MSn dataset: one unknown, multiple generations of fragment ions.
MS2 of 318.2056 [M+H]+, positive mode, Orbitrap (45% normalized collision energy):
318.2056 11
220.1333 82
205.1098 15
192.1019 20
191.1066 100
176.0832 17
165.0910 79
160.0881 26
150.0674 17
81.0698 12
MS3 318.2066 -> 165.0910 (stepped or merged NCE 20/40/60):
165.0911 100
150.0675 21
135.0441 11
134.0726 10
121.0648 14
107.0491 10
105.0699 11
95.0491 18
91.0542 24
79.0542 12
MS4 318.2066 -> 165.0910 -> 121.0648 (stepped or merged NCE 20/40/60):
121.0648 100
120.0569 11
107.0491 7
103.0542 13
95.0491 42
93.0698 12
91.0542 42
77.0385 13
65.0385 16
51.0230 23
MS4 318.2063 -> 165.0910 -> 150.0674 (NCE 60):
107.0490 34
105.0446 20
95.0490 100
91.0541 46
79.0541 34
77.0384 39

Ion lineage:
C19H28NO3+ -(C9H15NO)-> C10H13O2+ -(C2H4O)-> C8H9O+
C19H28NO3+ -(C9H15NO)-> C10H13O2+ -(CH3)-> C9H10O2+
1. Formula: C19H27NO3
2. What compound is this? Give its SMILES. COc1cc2c(cc1OC)C1CC(=O)C(CC(C)C)CN1CC2
